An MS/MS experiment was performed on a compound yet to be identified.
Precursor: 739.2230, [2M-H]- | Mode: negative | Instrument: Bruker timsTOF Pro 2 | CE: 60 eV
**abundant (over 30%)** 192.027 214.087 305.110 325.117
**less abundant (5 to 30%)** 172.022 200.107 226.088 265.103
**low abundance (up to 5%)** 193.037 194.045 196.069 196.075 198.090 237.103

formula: C17H17F3N2O4
groups: carboxylic acid; amide; lactam; benzene ring; trifluoromethyl
smiles: O=C(O)C1c2ccccc2CCN1C(=O)C1CC(=O)N(CC(F)(F)F)C1
